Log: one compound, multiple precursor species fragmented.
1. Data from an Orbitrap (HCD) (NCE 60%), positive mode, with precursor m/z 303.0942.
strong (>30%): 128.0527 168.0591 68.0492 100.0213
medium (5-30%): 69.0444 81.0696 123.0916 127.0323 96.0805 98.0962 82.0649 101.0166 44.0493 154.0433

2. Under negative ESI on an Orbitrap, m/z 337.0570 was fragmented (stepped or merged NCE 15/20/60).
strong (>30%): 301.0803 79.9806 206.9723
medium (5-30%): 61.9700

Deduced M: 302.0869 from 303.0942 as [M+H]+; 302.0876 from 337.0570 as [M+Cl]-.
FORMULA	C11H18N4O2S2
FRAGMENTS	from the [M+H]+ precursor, 168.0591 C7H10N3S+, 127.0323 C5H7N2S+, 100.0213 C4H6NS+, 81.0696 C6H9+, 68.0492 C4H6N+
SMILES	NS(=O)(=O)CC1CCCN(c2nc(C3CC3)ns2)C1
